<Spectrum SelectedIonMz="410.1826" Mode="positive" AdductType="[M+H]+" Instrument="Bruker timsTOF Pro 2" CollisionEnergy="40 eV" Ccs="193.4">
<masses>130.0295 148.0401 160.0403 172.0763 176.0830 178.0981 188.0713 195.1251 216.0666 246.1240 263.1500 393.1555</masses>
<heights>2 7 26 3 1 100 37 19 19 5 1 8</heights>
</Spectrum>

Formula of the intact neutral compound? C21H23N5O4. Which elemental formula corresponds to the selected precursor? C21H24N5O4+. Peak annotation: 188.0713 C11H10NO2+, 178.0981 C9H12N3O+, 160.0403 C9H6NO2+. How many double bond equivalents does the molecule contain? 13. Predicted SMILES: NC(=O)c1cc(C2CCCN(C(=O)CCCN3C(=O)c4ccccc4C3=O)C2)n[nH]1.
